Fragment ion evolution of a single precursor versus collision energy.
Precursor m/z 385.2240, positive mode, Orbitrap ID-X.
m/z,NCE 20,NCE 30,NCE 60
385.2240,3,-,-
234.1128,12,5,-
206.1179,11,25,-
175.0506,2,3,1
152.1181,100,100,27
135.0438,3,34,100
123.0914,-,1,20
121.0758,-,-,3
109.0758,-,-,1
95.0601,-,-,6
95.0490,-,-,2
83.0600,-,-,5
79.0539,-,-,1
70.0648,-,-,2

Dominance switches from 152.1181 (C8H14N3+) to 135.0438 (C8H7O2+) across the collision energy range.
Q: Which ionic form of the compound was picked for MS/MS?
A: [M+H]+
Q: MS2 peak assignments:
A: 234.1128 C13H16NO3+, 206.1179 C12H16NO2+, 152.1181 C8H14N3+, 135.0438 C8H7O2+, 123.0914 C7H11N2+
Q: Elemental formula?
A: C21H28N4O3
Q: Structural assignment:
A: COc1ccccc1C(=O)NC(C(=O)N1CCC(c2nccn2C)C1)C(C)C
